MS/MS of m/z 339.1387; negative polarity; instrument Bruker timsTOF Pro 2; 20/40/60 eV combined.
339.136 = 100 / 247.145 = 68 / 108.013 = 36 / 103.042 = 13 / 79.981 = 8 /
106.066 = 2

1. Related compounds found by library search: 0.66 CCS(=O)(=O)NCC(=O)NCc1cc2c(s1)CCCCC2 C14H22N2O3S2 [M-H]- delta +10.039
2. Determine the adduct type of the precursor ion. [M-H]-
3. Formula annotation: C16H24N2O4S
4. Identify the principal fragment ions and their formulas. 247.145 C14H19N2O2-, 108.013 C2H6NO2S-, 103.042 C7H5N-, 79.981 H2NO2S-
5. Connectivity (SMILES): CCS(=O)(=O)N1CCC(C(=O)Nc2ccc(COC)cc2)CC1
